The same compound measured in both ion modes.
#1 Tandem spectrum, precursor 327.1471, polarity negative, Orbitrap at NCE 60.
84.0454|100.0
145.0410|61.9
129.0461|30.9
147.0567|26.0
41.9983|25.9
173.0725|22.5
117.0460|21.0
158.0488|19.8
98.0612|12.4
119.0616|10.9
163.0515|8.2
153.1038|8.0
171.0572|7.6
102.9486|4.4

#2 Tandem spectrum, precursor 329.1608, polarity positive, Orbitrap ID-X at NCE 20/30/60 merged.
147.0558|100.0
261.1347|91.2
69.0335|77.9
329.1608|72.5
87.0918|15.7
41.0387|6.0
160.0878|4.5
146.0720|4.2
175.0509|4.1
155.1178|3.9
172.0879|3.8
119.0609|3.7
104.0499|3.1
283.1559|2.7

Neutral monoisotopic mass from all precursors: 328.1544 from 327.1471 as [M-H]-, 328.1535 from 329.1608 as [M+H]+.
{"formula": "C17H20N4O3", "fragments": "from the [M+H]+ precursor, 261.1347 C13H17N4O2+; 147.0558 C8H7N2O+; 87.0918 C4H11N2+; 69.0335 C4H5O+; 41.0387 C3H5+", "smiles": "O=C1CC(C(=O)N2CCN(C(=O)C3CC3)CC2)c2cccnc2N1"}
